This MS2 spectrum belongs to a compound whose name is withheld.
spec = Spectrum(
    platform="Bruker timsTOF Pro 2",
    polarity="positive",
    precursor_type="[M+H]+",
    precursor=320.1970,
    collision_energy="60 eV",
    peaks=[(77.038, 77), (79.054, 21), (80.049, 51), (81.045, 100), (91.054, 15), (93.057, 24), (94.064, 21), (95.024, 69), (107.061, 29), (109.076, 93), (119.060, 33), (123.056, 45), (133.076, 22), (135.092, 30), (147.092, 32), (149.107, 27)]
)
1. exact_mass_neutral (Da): 319.1896
2. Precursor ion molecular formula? C17H26N3O3+
3. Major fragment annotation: 147.092 C9H11N2+, 123.056 C6H7N2O+, 119.060 C7H7N2+, 109.076 C6H9N2+, 95.024 C4H3N2O+, 81.045 C4H5N2+, 80.049 C5H6N+, 77.038 C6H5+
4. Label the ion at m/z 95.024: C4H3N2O+
5. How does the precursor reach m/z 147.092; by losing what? C8H15NO3
6. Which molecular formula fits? C17H25N3O3
7. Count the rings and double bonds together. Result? 7
8. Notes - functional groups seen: amide; alcohol; pyrazole
9. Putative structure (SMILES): CCn1cc(C2OCCCC2C(=O)N2CC(O)(C3CC3)C2)cn1
